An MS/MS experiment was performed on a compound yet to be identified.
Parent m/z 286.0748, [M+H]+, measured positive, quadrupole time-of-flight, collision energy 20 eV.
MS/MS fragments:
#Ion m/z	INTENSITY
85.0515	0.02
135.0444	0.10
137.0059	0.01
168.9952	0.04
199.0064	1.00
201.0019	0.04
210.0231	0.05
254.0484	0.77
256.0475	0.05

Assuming [M+H]+, subtracting the adduct gives 286.0748 - 1.0073 = 285.0675 Da for the neutral.
formula_candidates=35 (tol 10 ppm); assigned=C12H15NO5S; error=+1.5 ppm; rdbe=6
Product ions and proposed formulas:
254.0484 C11H12NO4S+, loss of methanol (CH4O)
210.0231 C9H8NO3S+, loss of C3H8O2
199.0064 C8H7O4S+, loss of morpholine (C4H9NO)
168.9952 C7H5O3S+, loss of C5H11NO2
135.0444 C8H7O2+, loss of C4H9NO3S
Portions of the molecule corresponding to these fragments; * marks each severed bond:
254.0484 *C(=O)c1ccccc1S(=O)(=O)N1CCOCC1
199.0064 *S(=O)(=O)c1ccccc1C(=O)OC
168.9952 *C(=O)c1ccccc1S(*)(=O)=O
135.0444 *c1ccccc1C(=O)OC
ID: COC(=O)c1ccccc1S(=O)(=O)N1CCOCC1  FORMULA: C12H15NO5S
Isomers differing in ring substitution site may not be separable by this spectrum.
